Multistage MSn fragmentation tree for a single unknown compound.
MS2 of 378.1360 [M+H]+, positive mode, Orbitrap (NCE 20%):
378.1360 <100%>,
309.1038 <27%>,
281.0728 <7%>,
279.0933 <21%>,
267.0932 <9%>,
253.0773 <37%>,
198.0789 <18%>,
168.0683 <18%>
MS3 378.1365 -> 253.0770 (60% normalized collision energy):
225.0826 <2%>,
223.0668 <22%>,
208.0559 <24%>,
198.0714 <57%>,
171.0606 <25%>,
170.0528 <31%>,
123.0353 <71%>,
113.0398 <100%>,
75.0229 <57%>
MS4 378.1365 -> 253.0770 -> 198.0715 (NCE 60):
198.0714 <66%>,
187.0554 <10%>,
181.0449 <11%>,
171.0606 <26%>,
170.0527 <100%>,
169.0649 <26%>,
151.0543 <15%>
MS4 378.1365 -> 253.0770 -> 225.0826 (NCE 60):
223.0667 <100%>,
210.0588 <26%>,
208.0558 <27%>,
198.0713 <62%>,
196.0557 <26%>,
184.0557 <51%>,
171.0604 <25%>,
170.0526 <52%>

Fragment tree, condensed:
C20H17FN5O2+ -(C5H7N3O)-> C15H10FN2O+ -(C2HNO)-> C13H9FN+
C20H17FN5O2+ -(C5H7N3O)-> C15H10FN2O+ -(CO)-> C14H10FN2+
Question: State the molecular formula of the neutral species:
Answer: C20H16FN5O2
Question: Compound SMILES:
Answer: O=C(CCn1ccnn1)Nc1ccc(Oc2ccc(F)cc2)c2ccncc12
